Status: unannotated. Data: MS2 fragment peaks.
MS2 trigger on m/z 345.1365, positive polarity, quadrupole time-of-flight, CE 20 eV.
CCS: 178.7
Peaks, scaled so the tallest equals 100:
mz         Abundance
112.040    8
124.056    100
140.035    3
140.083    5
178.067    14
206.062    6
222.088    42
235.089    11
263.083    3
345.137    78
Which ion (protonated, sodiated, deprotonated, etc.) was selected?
[M+H]+
Exact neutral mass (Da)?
344.1285
Which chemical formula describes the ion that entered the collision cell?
C17H18FN4O3+
Peak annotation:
222.088 C10H12N3O3+; 178.067 C10H9FNO+; 124.056 C7H7FN+
Fragment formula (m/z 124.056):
C7H7FN+
What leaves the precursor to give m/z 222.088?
C7H6FN
Which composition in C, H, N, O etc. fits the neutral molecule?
C17H17FN4O3
What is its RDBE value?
11
Substructures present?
amide, lactam, benzene ring, aryl fluoride
Structure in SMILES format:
O=C(NCc1nc(C2CC2)no1)C1CC(=O)N(c2ccc(F)cc2)C1
